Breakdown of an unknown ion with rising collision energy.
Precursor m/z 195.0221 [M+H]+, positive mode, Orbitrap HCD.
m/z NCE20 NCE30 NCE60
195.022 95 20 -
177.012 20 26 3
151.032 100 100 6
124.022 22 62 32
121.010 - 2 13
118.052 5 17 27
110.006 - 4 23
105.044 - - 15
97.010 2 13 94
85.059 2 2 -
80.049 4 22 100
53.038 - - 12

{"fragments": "177.012 C8H5N2OS+; 151.032 C7H7N2S+", "formula": "C8H6N2O2S", "smiles": "c1cc(-c2ccn[nH]2)sc1C(=O)O"}
